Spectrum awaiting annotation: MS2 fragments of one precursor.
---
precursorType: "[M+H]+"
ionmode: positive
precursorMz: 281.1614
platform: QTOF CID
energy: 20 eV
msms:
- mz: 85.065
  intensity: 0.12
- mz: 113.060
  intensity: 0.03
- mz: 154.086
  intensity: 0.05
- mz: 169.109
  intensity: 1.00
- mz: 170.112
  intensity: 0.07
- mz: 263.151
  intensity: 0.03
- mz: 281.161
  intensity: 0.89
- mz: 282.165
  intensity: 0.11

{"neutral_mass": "280.1535", "formula": "C13H20N4O3", "rdbe": "6", "smiles": "N(C)(C)c1ncnc(OC)c1NC(=O)C1CCOCC1"}
